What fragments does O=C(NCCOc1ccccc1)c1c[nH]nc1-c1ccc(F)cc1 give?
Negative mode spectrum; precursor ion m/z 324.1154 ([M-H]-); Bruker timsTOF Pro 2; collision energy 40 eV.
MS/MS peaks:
93.035  24 C6H5O-; 153.046  4 C10H5N2-; 161.052  9 C9H6FN2-; 172.044  20 C10H5FN2-; 173.051  7 C10H6FN2-; 180.056  6 C11H6N3-; 186.047  65 C10H5FN3-; 199.055  4; 200.063  100 C11H7FN3-; 230.074  15 C12H9FN3O-
CCS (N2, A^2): 181.8
